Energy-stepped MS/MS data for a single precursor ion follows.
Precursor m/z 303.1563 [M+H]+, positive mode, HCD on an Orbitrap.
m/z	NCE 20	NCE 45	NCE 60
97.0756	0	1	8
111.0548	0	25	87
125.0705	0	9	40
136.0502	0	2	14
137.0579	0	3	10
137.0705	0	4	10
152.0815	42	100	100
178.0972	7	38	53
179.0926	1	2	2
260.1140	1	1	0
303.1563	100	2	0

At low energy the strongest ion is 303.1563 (C14H19N6O2+), but at high energy 152.0815 (C7H10N3O+) outgrows it.
fragments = 178.0972 C9H12N3O+; 152.0815 C7H10N3O+; 137.0705 C7H9N2O+; 136.0502 C6H6N3O+; 111.0548 C5H7N2O+
formula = C14H18N6O2
smiles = COc1cc(N2CCN(c3nccn(C)c3=O)CC2)ncn1
